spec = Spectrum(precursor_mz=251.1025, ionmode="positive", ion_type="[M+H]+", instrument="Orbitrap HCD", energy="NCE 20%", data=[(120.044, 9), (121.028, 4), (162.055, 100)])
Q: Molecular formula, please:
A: C12H14N2O4
Q: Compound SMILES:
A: CC(=O)Nc1ccc(C(=O)N(C)CC(=O)O)cc1
